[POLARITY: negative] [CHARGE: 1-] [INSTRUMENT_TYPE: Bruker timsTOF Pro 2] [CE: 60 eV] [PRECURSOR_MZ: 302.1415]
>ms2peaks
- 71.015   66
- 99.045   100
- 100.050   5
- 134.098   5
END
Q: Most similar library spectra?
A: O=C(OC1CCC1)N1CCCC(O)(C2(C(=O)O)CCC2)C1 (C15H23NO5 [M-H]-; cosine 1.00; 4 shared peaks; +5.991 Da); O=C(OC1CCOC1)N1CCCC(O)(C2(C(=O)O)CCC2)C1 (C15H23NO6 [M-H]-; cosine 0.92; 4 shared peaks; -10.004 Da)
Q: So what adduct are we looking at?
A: [M-H]-
Q: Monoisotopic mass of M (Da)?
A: 303.1482
Q: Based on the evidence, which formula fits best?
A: C14H22FNO5
Q: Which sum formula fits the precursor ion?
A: C14H21FNO5-
Q: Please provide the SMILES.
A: O=C(OCCCF)N1CCCC(O)(C2(C(=O)O)CCC2)C1
